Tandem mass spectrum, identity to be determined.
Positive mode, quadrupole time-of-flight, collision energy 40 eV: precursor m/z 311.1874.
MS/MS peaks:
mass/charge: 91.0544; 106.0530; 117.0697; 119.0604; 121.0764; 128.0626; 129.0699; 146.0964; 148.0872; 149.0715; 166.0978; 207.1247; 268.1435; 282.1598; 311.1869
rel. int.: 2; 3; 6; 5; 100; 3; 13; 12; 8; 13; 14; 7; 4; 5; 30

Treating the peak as [M+H]+ leaves a neutral of 311.1874 - 1.0073 = 310.1801 Da.
Entry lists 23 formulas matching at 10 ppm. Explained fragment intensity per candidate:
C15H23FN4O2 -1.2 ppm, 100%
C18H22N4O +2.5 ppm, 100%
C16H27N2O2P -2.9 ppm, 98%
C11H19FN10 +7.4 ppm, 86%
C15H26N4OS -8.4 ppm, 95%
Parsimony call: C18H22N4O (+2.5 ppm, RDBE 10) beats C15H23FN4O2, which covers the fragments equally but needs more heteroatom kinds.
Peak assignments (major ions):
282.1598 C17H20N3O+, loss of CH3N
207.1247 C10H15N4O+, loss of C8H8
166.0978 C8H12N3O+, loss of C10H11N
149.0715 C8H9N2O+, loss of C10H14N2
148.0872 C8H10N3+, loss of C10H13NO
146.0964 C10H12N+, loss of C8H11N3O
129.0699 C10H9+, loss of C8H14N4O
121.0764 C7H9N2+, loss of C11H14N2O
117.0697 C9H9+, loss of C9H14N4O
Fragments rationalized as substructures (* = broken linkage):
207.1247 *NCC(*)NC(=O)C1CCn2ccnc2C1
166.0978 *NC(=O)C1CCn2ccnc2C1
149.0715 *C(=O)C1CCn2ccnc2C1
146.0964 *C1CNCC1c1ccccc1
Result: rac-N-[(3R,4S)-4-phenylpyrrolidin-3-yl]-5H,6H,7H,8H-imidazo[1,2-a]pyridine-7-carboxamide | C18H22N4O | O=C(NC1CNCC1c1ccccc1)C1CCn2ccnc2C1
